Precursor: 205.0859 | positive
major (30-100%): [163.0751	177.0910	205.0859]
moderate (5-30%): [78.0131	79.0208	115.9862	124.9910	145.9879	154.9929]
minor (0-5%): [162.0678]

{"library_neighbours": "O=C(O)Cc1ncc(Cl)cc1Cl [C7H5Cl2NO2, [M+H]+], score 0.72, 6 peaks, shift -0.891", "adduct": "[M+H-H2O]+", "candidate_formulas": "C12H14O4 (-0.1 ppm), C10H16F2OS (+0.9 ppm), C7H15ClN4O2 (+3.8 ppm); 4 CHNOPSFCl formulas within 5 ppm", "formula": "C12H14O4", "class": "Organoheterocyclic compounds > Azaphilones", "smiles": "CC1=C2C=C(C)OC=C2C(O)C(C)(O)C1=O", "name": "(7R,8R)-7,8-dihydroxy-3,5,7-trimethyl-8H-isochromen-6-one", "instrument": "Orbitrap ID-X", "collision_energy": "NCE 20%"}
